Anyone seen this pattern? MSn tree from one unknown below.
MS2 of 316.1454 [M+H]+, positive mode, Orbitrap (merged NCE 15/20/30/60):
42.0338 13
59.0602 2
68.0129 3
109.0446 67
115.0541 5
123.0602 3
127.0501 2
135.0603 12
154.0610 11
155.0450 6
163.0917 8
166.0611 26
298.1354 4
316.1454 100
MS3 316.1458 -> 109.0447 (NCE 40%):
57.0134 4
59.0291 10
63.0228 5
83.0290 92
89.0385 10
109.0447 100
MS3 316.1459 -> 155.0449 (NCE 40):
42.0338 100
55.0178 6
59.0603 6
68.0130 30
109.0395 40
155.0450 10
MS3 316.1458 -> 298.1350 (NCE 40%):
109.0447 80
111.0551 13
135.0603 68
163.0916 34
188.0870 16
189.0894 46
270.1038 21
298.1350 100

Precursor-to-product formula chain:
C17H19FN3O2+ -(C10H13N3O2)-> C7H6F+
C17H19FN3O2+ -(H2O)-> C17H17FN3O+
Q: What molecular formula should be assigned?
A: C17H18FN3O2
Q: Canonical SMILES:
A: COc1cc(C(=O)N2CCCC2Cc2ccc(F)cc2)ncn1
